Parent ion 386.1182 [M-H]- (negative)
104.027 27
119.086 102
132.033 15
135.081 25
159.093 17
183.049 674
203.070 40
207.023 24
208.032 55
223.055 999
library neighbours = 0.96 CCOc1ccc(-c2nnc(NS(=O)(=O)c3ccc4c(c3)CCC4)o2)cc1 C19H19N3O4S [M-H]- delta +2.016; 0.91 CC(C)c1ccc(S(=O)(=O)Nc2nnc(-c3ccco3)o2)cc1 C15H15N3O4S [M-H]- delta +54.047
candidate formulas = C19H21N3O4S (+0.5 ppm), C22H18ClN5 (+1.0 ppm), C12H27ClN5O3PS (-1.5 ppm); 120 CHNOPSFCl formulas within 10 ppm
formula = C19H21N3O4S
smiles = CCOc1ccc(-c2nnc(NS(=O)(=O)c3cccc(C(C)C)c3)o2)cc1
instrument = Bruker timsTOF Pro 2
collision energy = 40 eV
ccs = 201.6
